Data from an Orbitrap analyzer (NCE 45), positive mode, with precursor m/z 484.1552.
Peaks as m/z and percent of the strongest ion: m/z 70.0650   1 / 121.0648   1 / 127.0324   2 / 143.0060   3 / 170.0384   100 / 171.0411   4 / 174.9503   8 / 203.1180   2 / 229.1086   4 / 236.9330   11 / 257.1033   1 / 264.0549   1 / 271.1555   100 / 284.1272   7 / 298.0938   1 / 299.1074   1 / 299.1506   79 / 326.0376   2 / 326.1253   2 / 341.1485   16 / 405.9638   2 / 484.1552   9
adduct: [M+H]+
formula: C24H23ClFN5O3
smiles: COc1cccc(N2CC(C)Cn3c2nc2c3c(=O)n(Cc3c(F)cccc3Cl)c(=O)n2C)c1
